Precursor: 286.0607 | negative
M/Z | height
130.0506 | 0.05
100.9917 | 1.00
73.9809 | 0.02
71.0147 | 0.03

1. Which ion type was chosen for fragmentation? [M-H]-
2. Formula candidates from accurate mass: C11H14ClN3O4 (+2.4 ppm), C17H9N3O2 (-5.2 ppm), C9H11ClFN7O (-6.2 ppm), C9H18FNO4S2 (+6.4 ppm), C11H14ClF4NO (-7.1 ppm); 42 CHNOPSFCl formulas within 10 ppm
3. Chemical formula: C11H14ClN3O4
4. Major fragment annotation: 130.0506 C5H8NO3-; 100.9917 C3H2ClN2-; 71.0147 C3H3O2-
5. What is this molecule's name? 4-[3-(4-chloro-1H-pyrazol-1-yl)propanoyl]morpholine-3-carboxylic acid
6. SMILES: O=C(O)C1COCCN1C(=O)CCn1cc(Cl)cn1
7. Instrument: Bruker timsTOF Pro 2
8. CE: 40 eV
9. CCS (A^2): 162.1
